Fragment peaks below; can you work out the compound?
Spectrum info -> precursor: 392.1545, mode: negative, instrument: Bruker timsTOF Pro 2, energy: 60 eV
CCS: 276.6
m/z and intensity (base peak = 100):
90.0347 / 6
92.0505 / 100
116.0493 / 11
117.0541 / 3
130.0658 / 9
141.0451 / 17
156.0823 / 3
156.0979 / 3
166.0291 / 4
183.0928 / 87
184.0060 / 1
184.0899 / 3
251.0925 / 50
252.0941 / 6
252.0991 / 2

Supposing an [M-H]- ion, M works out to 392.1545 + 1.0073 = 393.1618 Da.
Of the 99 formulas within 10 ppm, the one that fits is C21H23N5OS (-1.4 ppm, RDBE 13).
Fragments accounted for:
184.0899 C8H14N3S-, loss of C13H8N2O
183.0928 C12H11N2-, loss of C9H11N3OS
166.0291 C11H4NO-, loss of C10H18N4S
141.0451 C9H5N2-, loss of C12H17N3OS
92.0505 C6H6N-, loss of C15H16N4OS
90.0347 C6H4N-, loss of C15H18N4OS
Assign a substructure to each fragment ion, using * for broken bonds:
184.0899 *Nc1nc(CN2CCCC2)cs1
183.0928 *c1cc(C2CC2)nn1-c1ccccc1
141.0451 *c1cc(*)n(-c2ccccc2)n1
All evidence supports C21H23N5OS with the connectivity O=C(Nc1nc(CN2CCCC2)cs1)c1cc(C2CC2)nn1-c1ccccc1.
